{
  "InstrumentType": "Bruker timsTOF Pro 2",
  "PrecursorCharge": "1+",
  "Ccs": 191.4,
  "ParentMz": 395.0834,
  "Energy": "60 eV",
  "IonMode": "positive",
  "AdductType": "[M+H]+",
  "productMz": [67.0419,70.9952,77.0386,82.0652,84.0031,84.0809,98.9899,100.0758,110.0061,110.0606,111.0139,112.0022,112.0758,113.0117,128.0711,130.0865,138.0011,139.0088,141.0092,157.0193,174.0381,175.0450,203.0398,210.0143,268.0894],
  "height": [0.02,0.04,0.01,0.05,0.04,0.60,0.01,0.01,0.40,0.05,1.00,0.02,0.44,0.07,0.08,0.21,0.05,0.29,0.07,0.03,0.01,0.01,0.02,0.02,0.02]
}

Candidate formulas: C18H19ClN2O4S (+1.8 ppm), C16H12F6N2O3 (+2.3 ppm), C13H19N2O10P (-4.1 ppm), C14H17F2N2O7P (+5.0 ppm), C16H18F4N2OS2 (-9.0 ppm); 210 CHNOPSFCl formulas within 10 ppm. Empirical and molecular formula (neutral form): C18H19ClN2O4S. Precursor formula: C18H20ClN2O4S+. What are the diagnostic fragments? 84.0809 = tetrahydropyridinium (piperidine type). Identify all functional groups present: carboxylic acid, amide, benzene ring, piperidine, thiazole, aryl chloride. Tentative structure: O=C(O)C1CCCN(C(=O)Cc2csc(COc3ccc(Cl)cc3)n2)C1.
